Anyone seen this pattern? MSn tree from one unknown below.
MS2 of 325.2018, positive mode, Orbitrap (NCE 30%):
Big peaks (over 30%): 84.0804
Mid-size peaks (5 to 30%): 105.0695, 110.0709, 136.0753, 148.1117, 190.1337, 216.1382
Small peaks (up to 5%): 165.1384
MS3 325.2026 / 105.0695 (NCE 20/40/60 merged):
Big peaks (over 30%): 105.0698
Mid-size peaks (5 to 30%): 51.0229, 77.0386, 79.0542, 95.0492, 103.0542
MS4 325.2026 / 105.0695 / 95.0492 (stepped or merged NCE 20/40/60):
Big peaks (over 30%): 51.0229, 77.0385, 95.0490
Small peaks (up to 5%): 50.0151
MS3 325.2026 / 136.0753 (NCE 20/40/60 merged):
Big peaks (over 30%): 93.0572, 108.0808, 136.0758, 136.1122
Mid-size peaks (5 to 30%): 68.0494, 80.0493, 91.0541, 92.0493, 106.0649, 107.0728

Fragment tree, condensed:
C19H25N4O+, minus C11H16N4O gives C8H9+
C19H25N4O+, minus C11H15N3 gives C8H10NO+
Question: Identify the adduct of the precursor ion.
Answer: [M+H]+
Question: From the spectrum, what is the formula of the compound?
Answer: C19H24N4O
Question: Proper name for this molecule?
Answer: (2R)-1-[(3RS,4RS)-3-methyl-4-[4-(prop-1-en-1-yl)-1H-1,2,3-triazol-1-yl]pyrrolidin-1-yl]-2-phenylpropan-1-one
Question: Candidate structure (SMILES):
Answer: CC=Cc1cn(C2CN(C(=O)C(C)c3ccccc3)CC2C)nn1
